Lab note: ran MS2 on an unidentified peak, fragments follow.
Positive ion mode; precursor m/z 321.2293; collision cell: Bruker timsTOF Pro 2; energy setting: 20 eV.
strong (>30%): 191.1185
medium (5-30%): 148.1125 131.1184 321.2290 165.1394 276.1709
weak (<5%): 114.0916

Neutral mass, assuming [M+H]+: 321.2293 - 1.0073 = 320.2220 Da.
There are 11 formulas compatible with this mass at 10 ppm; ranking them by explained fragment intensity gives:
C17H28N4O2 +2.5 ppm, 100%
C10H25FN10O +7.3 ppm, 82%
C12H29ClN8 +5.2 ppm, 67%
C10H28N10S +0.3 ppm, 10%
C14H29FN4O3 -1.1 ppm, 10%
Fragments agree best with C17H28N4O2, which has 6 rings plus double bonds and a +2.5 ppm error.
Proposed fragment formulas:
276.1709 C15H22N3O2+, loss of dimethylamine or ethylamine (C2H7N)
191.1185 C11H15N2O+, loss of C6H14N2O
165.1394 C10H17N2+, loss of C7H12N2O2
148.1125 C10H14N+, loss of C7H15N3O2
131.1184 C6H15N2O+, loss of C11H14N2O
Substructure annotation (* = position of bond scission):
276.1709 *CC(NC(=O)NCCNC(=O)C(C)C)c1ccccc1
191.1185 *C(=O)NC(CN(C)C)c1ccccc1
165.1394 *NC(CN(C)C)c1ccccc1
148.1125 *C(CN(C)C)c1ccccc1
Final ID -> CC(C)C(=O)NCCNC(=O)NC(CN(C)C)c1ccccc1 | C17H28N4O2
